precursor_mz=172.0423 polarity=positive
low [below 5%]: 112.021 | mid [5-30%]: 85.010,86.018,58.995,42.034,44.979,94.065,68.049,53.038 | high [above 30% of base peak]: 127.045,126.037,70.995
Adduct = [M+H]+
Neutral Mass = 171.0354
Candidate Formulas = C7H9NO2S (-2.2 ppm), C5H3F2N5 (-3.7 ppm), C4H7F2NO4 (+4.1 ppm)
Formula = C7H9NO2S
Fragments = 127.045 C6H9NS+, 126.037 C6H8NS+, 112.021 C5H6NS+
Smiles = Cc1nc(C)c(CC(=O)O)s1
Instrument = Orbitrap ID-X
Collision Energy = NCE 60
